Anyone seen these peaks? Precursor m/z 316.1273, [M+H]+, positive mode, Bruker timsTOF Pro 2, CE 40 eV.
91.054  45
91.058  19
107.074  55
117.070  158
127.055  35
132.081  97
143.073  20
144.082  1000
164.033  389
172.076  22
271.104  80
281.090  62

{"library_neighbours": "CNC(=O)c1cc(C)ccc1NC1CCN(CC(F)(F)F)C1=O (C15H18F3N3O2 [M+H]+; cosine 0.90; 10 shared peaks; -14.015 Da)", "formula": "C14H16F3N3O2", "precursor_ion": "C14H17F3N3O2+", "fragments": "281.090 C14H12F3N2O+, 271.104 C13H14F3N2O+, 164.033 C6H5F3NO+, 132.081 C9H10N+, 117.070 C9H9+", "smiles": "Cc1cccc(NC2CCN(CC(F)(F)F)C2=O)c1C(N)=O"}
